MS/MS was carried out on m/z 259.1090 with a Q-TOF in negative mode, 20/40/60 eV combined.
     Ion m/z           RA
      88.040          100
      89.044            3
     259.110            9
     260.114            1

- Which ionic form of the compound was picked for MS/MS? [M-H]-
- Formula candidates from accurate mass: C14H16N2O3 (+0.7 ppm), C9H16F4N2O2 (+5.7 ppm), C13H21ClO3 (-6.3 ppm), C14H16F4 (-9.8 ppm); 18 CHNOPSFCl formulas within 10 ppm
- Neutral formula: C14H16N2O3
- Which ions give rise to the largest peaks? 88.040 C3H6NO2-
- Suggested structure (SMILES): CC(NC(=O)Cc1cn(C)c2ccccc12)C(=O)O
